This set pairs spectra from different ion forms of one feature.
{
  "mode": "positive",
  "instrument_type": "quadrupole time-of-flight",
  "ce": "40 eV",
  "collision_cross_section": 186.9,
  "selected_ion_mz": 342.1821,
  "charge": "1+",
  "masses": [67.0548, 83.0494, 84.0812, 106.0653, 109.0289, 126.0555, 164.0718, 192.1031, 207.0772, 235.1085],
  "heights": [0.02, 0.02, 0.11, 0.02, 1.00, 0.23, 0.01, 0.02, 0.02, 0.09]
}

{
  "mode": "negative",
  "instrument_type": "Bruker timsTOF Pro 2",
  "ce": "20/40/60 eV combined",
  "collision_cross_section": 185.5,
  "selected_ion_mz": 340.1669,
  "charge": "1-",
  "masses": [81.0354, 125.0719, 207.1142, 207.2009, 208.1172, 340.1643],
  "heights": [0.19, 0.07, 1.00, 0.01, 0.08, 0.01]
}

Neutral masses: 341.1748 from 342.1821 as [M+H]+, 341.1742 from 340.1669 as [M-H]-.
FORMULA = C19H23N3O3
FRAGMENTS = from the [M+H]+ precursor, 235.1085 C12H15N2O3+, 126.0555 C6H8NO2+, 109.0289 C6H5O2+, 84.0812 C5H10N+
SMILES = Cc1ccc(NC(=O)N2CCC(NC(=O)c3ccc(C)o3)CC2)cc1
